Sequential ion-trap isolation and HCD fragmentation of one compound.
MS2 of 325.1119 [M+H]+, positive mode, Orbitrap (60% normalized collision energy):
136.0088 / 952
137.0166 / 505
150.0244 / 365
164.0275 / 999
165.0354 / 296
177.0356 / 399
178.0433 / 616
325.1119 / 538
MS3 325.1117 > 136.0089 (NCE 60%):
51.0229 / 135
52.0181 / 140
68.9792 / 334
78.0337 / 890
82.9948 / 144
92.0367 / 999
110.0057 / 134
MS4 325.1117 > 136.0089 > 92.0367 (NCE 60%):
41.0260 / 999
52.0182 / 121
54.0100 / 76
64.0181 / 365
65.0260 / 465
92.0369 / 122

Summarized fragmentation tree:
C17H17N4OS+ -(C11H13N2O)-> C6H4N2S+ -(CS)-> C5H4N2+
1. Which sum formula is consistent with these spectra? C17H16N4OS
2. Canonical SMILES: O=C1CN(c2nc3cnccc3s2)CCN1Cc1ccccc1
